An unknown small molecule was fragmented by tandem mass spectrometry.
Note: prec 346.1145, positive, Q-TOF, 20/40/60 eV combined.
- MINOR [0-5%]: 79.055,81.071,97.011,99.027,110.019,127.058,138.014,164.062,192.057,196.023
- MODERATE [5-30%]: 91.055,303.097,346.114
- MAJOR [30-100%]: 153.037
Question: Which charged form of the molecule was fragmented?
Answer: [M+H]+
Question: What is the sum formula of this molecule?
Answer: C16H16FN5OS
Question: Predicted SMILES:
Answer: CCc1cc(C(=O)Nc2cc(-n3nnnc3C)ccc2F)sc1C
